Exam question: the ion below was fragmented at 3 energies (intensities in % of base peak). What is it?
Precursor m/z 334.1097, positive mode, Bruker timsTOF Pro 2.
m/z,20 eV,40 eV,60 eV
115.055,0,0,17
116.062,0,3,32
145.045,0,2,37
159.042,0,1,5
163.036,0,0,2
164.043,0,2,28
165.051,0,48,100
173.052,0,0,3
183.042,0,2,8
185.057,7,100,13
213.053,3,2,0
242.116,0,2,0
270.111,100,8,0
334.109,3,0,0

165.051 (C10H7F2+) becomes the base peak at high energy, while 270.111 (C14H15F3NO+) holds that role at low energy.
Adduct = [M+H]+
Fragments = 270.111 C14H15F3NO+; 185.057 C10H8F3+; 165.051 C10H7F2+; 164.043 C10H6F2+; 145.045 C10H6F+; 116.062 C9H8+; 115.055 C9H7+
Formula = C15H18F3NO2S
Smiles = C1(C(=O)NCC(C)S(C)=O)(c2cccc(C(F)(F)F)c2)CC1
